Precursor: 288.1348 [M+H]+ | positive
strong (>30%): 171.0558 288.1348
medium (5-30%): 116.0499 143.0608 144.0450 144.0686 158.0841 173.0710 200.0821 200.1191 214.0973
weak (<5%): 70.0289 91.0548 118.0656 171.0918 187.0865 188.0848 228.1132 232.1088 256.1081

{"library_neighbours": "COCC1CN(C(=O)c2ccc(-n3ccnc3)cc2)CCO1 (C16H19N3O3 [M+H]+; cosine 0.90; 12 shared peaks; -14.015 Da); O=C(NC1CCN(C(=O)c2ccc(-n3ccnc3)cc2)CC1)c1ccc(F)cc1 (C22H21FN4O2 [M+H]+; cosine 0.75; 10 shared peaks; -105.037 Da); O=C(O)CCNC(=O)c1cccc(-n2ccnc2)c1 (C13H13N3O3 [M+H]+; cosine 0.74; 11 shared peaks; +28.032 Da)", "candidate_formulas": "C15H17N3O3 (+1.9 ppm), C11H23ClFNO4 (-8.5 ppm), C9H22ClN3O5 (+9.5 ppm); 28 CHNOPSFCl formulas within 10 ppm", "formula": "C15H17N3O3", "precursor_ion": "C15H18N3O3+", "groups": "amide; alcohol; benzene ring; morpholine; imidazole", "smiles": "O=C(c1ccc(-n2ccnc2)cc1)N1CCOC(CO)C1", "name": "[(2R)-4-[4-(1H-imidazol-1-yl)benzoyl]morpholin-2-yl]methanol", "instrument": "Bruker timsTOF Pro 2", "collision_energy": "40 eV", "ccs": "177.7"}
